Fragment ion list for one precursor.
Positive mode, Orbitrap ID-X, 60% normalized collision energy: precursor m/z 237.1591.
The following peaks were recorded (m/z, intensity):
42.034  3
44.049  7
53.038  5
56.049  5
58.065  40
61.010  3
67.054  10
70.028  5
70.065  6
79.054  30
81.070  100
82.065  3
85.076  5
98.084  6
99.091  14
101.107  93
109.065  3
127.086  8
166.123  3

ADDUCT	[M+H-H2O]+
FORMULA	C13H22N2O3
SMILES	CN1CCN(C(=O)CC2(C(=O)O)CCCC2)CC1
